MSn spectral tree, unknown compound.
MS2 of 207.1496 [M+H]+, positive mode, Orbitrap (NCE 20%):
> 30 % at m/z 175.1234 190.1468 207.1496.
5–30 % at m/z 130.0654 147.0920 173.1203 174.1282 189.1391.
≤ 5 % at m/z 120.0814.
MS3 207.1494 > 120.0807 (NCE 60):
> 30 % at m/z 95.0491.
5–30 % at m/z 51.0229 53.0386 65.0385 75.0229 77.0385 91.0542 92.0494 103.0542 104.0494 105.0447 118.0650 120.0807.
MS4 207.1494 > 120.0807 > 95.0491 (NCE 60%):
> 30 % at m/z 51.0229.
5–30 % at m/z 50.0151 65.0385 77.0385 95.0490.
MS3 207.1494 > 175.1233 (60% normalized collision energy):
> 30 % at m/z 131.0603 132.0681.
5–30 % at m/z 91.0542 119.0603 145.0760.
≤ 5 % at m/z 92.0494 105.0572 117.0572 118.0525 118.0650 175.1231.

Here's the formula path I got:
C12H19N2O+ -(C4H9NO)-> C8H10N+
C12H19N2O+ -(CH4O)-> C11H15N2+
Question: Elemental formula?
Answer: C12H18N2O
Question: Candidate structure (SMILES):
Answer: CCCCc1ccc(N=CNO)c(C)c1
